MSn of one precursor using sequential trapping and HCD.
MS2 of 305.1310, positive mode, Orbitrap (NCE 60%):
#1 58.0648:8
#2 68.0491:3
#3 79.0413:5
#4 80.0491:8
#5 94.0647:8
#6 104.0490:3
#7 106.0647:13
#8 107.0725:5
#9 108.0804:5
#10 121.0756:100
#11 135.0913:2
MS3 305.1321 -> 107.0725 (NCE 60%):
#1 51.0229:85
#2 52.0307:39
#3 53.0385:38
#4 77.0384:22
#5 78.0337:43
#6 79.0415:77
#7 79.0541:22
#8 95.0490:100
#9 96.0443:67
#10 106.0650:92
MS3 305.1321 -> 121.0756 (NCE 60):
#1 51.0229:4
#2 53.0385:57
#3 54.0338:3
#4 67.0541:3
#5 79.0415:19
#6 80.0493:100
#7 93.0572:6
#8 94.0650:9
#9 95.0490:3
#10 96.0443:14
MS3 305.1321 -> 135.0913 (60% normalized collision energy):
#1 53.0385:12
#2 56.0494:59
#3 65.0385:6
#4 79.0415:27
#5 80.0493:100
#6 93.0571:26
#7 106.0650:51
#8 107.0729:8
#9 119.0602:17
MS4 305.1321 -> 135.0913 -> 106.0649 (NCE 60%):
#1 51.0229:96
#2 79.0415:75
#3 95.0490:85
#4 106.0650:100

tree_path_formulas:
C16H21N2O2S+ -(C9H12NO2S)-> C7H9N+
C16H21N2O2S+ -(C9H12O2S)-> C7H9N2+
C16H21N2O2S+ -(C8H10O2S)-> C8H11N2+ -(CH3N)-> C7H8N+
Adduct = [M+H]+
Formula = C16H20N2O2S
Smiles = Cc1ccc(C)cc1S(=O)(=O)N(C)C(C)c1cccnc1
